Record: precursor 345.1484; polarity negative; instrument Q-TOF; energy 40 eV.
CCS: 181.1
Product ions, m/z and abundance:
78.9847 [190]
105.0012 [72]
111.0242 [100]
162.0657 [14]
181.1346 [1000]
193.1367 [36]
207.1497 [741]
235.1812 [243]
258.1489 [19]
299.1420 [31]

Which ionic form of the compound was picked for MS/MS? [M+HCOO]-
Elemental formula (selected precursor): C15H25N2O5S-
Give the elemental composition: C14H24N2O3S
Deduced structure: C(NC(=O)CN1CCS(=O)(=O)CC1)C1(C2CC2)CCC1
Putative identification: N-[(1-cyclopropylcyclobutyl)methyl]-2-(1,1-dioxo-1lambda6-thiomorpholin-4-yl)acetamide
